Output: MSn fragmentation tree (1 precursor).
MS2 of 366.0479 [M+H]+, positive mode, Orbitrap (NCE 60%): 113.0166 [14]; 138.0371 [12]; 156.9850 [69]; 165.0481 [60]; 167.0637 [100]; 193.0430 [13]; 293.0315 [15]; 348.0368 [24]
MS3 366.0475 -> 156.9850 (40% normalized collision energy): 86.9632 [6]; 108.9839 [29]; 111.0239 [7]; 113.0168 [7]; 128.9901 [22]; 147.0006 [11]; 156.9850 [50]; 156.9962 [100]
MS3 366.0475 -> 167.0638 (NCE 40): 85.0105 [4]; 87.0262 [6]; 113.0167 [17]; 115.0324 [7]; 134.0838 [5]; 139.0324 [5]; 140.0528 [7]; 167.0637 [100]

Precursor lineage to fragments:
C16H14ClFN3O2S+ -(C9H11N3OS)-> C7H3ClFO+
C16H14ClFN3O2S+ -(C8H3ClFNO2)-> C8H11N2S+
- Molecular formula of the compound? C16H13ClFN3O2S
- Output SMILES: Cc1nc2sc(C)c(C)n2c(=O)c1NC(=O)c1c(F)cccc1Cl
